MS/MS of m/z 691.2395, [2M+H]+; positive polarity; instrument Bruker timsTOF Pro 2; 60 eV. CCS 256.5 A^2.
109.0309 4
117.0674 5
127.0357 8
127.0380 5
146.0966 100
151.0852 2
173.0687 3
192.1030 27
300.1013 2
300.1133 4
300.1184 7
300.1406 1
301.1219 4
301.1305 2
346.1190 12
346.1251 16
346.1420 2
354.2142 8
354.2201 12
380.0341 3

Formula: C19H17F2NO3
Rdbe: 11
Smiles: O=C(Cc1cc(F)ccc1F)N1CCC(C(=O)O)(c2ccccc2)C1
